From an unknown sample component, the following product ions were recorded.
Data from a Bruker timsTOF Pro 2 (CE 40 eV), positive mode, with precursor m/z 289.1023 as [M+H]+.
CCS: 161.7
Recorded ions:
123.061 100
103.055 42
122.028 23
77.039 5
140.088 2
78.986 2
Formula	C12H17FN2O3S
Smiles	CC(NS(C)(=O)=O)C(=O)NCCc1ccc(F)cc1
Name	N-[2-(4-fluorophenyl)ethyl]-2-methanesulfonamidopropanamide
